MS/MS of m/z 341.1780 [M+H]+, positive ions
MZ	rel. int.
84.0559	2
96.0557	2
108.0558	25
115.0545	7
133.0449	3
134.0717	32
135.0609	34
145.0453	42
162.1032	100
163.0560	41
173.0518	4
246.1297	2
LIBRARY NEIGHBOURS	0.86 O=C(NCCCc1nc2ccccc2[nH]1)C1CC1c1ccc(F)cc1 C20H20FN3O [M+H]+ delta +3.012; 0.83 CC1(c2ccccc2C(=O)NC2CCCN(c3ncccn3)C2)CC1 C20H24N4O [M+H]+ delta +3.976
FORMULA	C19H21FN4O
FRAGMENTS	163.0560 C10H8FO+; 145.0453 C10H6F+; 135.0609 C9H8F+; 134.0717 C7H8N3+; 133.0449 C9H6F+; 115.0545 C9H7+; 108.0558 C5H6N3+
GROUPS	amide; benzene ring; piperidine; pyrimidine; aryl fluoride
SMILES	c1cc(F)ccc1C1CC1C(=O)NC1CCCN(c2ncccn2)C1
INSTRUMENT	Bruker timsTOF Pro 2
COLLISION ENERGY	40 eV
CCS	184.6
